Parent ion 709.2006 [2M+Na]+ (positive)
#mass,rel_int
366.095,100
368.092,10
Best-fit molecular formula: C16H19F2NO3S
Which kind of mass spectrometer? Bruker timsTOF Pro 2
Which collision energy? 20/40/60 eV combined
Collision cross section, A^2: 240.0
